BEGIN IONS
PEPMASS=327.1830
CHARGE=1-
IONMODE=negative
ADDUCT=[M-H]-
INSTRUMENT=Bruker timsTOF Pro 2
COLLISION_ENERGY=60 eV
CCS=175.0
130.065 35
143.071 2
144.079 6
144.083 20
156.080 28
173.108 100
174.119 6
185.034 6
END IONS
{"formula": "C18H24N4O2", "smiles": "CC(=O)N1CCC(NC(=O)NCCc2c[nH]c3cc(C)ccc23)C1", "name": "3-[(3R)-1-acetylpyrrolidin-3-yl]-1-[2-(6-methyl-1H-indol-3-yl)ethyl]urea"}
